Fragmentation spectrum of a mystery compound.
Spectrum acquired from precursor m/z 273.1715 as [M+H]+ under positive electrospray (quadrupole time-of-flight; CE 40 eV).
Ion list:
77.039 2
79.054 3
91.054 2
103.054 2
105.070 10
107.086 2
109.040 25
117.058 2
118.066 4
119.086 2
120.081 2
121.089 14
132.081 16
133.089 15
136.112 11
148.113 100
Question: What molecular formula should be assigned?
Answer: C15H20N4O
Question: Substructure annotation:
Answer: amide, aniline nitrogen, benzene ring, pyrazole
Question: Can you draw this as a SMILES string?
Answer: Cc1ccc(CNC(=O)c2cnn(C)c2)c(N(C)C)c1
